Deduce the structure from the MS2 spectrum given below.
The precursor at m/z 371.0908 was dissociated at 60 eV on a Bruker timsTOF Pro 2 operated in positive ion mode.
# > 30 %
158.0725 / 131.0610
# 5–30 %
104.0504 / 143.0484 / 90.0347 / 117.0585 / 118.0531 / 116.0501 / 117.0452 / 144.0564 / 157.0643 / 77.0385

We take [M+H]+, so the intact neutral weighs 371.0908 - 1.0073 = 370.0835 Da.
157 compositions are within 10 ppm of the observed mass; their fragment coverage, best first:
C9H8F6N10 -0.6 ppm, 100%
C18H15ClN4O3 +0.7 ppm, 100%
C17H7FN10 -1.1 ppm, 100%
C19H10F4N4 -1.7 ppm, 100%
Both C18H15ClN4O3 and C9H8F6N10 account for the product ions equally. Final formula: C18H15ClN4O3 (+0.7 ppm, RDBE 13).
Fragment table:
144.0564 C8H6N3+, loss of C10H10ClNO3
104.0504 C7H6N+, loss of C11H10ClN3O3
90.0347 C6H4N+, loss of C12H12ClN3O3
77.0385 C6H5+, loss of C12H11ClN4O3; phenyl
Annotation: COC(=O)c1ccc(NC(=O)c2cncc(-c3cnn(C)c3)c2)cc1Cl, C18H15ClN4O3
